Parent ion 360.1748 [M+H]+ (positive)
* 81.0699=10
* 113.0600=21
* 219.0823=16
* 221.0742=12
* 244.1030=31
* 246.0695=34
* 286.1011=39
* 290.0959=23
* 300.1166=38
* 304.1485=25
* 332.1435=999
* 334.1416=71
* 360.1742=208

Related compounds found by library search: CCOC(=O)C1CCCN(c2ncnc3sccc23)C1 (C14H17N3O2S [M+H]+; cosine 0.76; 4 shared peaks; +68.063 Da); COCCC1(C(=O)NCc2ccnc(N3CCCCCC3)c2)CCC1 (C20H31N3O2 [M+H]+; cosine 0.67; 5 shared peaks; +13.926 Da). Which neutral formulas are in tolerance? C19H25N3O2S (+2.2 ppm), C17H27FNO4P (+3.8 ppm), C12H28ClFN5O2P (+6.1 ppm); 64 CHNOPSFCl formulas within 10 ppm. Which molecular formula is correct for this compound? C19H25N3O2S. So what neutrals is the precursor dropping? C2H4 (ethylene) to 332.1435. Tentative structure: COCCC1(C(=O)Nc2ccc3nc(N4CCCC4)sc3c2)CCC1. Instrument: Bruker timsTOF Pro 2. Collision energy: 40 eV. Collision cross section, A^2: 195.1.
